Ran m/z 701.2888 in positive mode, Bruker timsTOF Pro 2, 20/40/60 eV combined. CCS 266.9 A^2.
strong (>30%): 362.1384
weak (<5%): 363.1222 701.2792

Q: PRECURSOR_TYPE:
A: [2M+Na]+
Q: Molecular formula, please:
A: C18H18FN5O
